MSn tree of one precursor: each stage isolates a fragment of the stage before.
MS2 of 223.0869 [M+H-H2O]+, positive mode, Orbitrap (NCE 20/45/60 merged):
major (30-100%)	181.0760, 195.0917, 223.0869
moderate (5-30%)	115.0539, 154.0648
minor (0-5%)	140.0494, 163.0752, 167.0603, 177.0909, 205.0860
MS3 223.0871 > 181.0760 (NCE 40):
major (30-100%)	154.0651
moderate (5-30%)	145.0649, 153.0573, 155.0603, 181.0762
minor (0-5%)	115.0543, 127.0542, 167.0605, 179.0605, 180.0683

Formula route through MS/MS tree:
C14H11N2O+ -(C2H2O)-> C12H9N2+
- Give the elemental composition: C14H12N2O2
- Which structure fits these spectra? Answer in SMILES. O=C(O)CCc1nccc2c1[nH]c1ccccc12
- Name: 3-(9H-pyrido(3,4-b)indol-1-yl)propanoic acid
